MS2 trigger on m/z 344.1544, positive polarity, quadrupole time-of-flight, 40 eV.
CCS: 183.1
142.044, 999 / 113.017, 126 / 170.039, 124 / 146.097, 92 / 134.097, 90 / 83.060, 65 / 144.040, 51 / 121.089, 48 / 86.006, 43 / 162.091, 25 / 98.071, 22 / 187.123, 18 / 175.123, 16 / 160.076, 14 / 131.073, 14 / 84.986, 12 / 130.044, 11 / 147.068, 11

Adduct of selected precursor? [M+H]+. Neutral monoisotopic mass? 343.1467. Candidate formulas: C13H24ClF2N3O3 (-0.9 ppm), C17H21N5OS (+1.3 ppm), C14H19F6N3 (-3.5 ppm), C13H29NO5S2 (-4.6 ppm), C13H27ClFN3O2S (-7.4 ppm); 50 CHNOPSFCl formulas within 10 ppm. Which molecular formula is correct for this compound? C17H21N5OS. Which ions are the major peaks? 170.039 C6H8N3OS+; 142.044 C5H8N3S+; 113.017 C4H5N2S+. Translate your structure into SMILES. CCc1nnc(SCC(=O)N(CCC#N)c2cc(C)cc(C)c2)[nH]1.
